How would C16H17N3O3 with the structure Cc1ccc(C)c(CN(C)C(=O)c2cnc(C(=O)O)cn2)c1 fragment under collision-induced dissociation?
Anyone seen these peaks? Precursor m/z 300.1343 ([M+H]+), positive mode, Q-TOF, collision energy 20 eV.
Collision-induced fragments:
strong (>30%): 117.070 [C9H9+] 282.122
medium (5-30%): 119.086 [C9H11+] 148.113 [C10H14N+] 226.135 [C14H16N3+] 254.130 [C15H16N3O+] 300.135 [C16H18N3O3+]
weak (<5%): 236.121 [C15H14N3+]
